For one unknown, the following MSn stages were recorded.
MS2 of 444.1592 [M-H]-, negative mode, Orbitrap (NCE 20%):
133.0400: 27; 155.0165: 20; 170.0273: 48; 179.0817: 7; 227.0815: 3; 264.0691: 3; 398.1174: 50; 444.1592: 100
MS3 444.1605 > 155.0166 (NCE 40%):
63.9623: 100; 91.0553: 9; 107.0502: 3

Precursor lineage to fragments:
C22H26N3O5S- -(C15H19N3O3)-> C7H7O2S-
{"formula": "C22H27N3O5S", "smiles": "C1CN(S(=O)(=O)c2ccc(C)cc2)CCC1C(=O)Nc1ccc(NC(=O)OCC)cc1"}
